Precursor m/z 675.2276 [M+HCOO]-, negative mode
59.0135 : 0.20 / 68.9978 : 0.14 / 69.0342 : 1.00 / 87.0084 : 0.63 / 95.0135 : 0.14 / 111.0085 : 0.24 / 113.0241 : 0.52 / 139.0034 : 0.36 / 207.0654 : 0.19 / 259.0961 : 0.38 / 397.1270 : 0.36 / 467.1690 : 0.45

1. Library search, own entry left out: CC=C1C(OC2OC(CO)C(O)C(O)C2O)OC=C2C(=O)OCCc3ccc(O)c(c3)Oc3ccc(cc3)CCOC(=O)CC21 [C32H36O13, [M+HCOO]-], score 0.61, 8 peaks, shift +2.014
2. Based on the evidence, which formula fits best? C32H38O13
3. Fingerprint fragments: 113.0241 = hexuronic-acid or hexose ring fragment, 59.0135 = acetate or sugar cross-ring ion
4. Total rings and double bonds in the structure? 14
5. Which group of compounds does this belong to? Terpene glycosides
6. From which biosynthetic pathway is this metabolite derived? Terpenoids / Monoterpenoids
7. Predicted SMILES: Oc1ccc(CCOC(=O)C2=COC(OC3OC(CO)C(O)C(O)C3O)C(=CC)C2CC(=O)OCCc2ccc(O)cc2)cc1
8. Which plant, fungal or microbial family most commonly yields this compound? Oleaceae
9. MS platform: Orbitrap ID-X
10. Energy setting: stepped or merged NCE 15/20/60
